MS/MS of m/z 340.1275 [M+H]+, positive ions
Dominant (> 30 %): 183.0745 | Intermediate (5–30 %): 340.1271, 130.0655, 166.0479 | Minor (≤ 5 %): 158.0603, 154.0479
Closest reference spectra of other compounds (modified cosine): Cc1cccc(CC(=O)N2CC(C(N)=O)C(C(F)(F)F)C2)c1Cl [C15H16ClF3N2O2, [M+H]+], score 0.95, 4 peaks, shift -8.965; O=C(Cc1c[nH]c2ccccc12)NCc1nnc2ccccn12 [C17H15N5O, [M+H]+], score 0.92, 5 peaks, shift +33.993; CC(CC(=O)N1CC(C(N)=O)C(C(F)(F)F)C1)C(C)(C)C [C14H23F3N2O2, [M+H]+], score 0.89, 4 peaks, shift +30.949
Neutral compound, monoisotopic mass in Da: 339.1195
Which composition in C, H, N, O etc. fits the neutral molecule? C16H16F3N3O2
What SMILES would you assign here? N#Cc1ccc(CCC(=O)N2CC(C(N)=O)C(C(F)(F)F)C2)cc1
Molecule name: (3S,4S)-1-[3-(4-cyanophenyl)propanoyl]-4-(trifluoromethyl)pyrrolidine-3-carboxamide
Instrument: Bruker timsTOF Pro 2
Collision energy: 20 eV
